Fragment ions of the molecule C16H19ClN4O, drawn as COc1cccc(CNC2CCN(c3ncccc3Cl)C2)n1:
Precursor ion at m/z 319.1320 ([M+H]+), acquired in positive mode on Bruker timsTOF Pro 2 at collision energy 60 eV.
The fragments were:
strong (>30%): 111.995 [C5H3ClN+] 153.022 [C7H6ClN2+]
medium (5-30%): 141.022 [C6H6ClN2+] 166.030 165.022 [C8H6ClN2+] 122.061 [C7H8NO+] 76.019 [C5H2N+] 181.053 [C9H10ClN2+] 77.039 [C6H5+] 145.076 [C9H9N2+] 79.042 [C5H5N+] 130.053 [C8H6N2+] 129.022 [C5H6ClN2+] 155.037 [C7H8ClN2+] 131.061 [C8H7N2+] 179.037 [C9H8ClN2+] 78.035 [C5H4N+] 139.007 [C6H4ClN2+]
weak (<5%): 118.053 [C7H6N2+] 114.011 [C5H5ClN+]
